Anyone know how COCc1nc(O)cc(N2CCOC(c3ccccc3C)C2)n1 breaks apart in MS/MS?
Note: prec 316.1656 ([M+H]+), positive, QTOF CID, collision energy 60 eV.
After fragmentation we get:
170.096 | 402; 130.067 | 418 = C9H8N+; 129.069 | 770 = C10H9+; 128.062 | 560 = C10H8+; 117.070 | 624 = C9H9+; 117.058 | 460 = C8H7N+; 115.055 | 999 = C9H7+; 91.055 | 436 = C7H7+
CCS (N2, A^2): 179.8
